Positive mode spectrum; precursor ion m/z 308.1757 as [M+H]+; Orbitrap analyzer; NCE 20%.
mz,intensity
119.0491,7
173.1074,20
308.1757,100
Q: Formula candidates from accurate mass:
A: C19H21N3O (-0.1 ppm), C11H23ClFN7 (-1.1 ppm), C16H22FN3O2 (-3.8 ppm); 8 CHNOPSFCl formulas within 5 ppm
Q: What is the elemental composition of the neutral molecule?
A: C19H21N3O
Q: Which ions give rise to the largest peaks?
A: 173.1074 C11H13N2+; 119.0491 C8H7O+
Q: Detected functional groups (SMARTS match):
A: amide, benzene ring, imidazole
Q: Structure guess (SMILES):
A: CCCn1c(CNC(=O)c2cccc(C)c2)nc2ccccc21
